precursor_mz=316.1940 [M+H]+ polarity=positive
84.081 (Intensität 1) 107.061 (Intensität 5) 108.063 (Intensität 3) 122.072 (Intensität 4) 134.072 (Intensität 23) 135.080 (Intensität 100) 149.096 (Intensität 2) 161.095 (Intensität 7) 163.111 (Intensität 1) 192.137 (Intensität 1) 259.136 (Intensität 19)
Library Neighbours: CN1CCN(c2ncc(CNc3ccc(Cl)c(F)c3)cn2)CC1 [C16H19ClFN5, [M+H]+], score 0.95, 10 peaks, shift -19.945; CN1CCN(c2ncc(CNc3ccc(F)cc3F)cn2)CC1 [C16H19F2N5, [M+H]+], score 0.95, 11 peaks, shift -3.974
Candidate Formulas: C17H22FN5 (+2.5 ppm), C16H26FNO4 (+6.8 ppm), C13H28ClF2N3O (-6.9 ppm); 15 CHNOPSFCl formulas within 10 ppm
Formula: C17H22FN5
Precursor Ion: C17H23FN5+
Rdbe: 9
Groups: tertiary amine; aniline nitrogen; benzene ring; piperazine; pyrimidine; aryl fluoride
Smiles: Cc1ccc(F)c(NCc2cnc(N3CCN(C)CC3)nc2)c1
Instrument: Bruker timsTOF Pro 2
Collision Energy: 40 eV
Ccs: 186.0
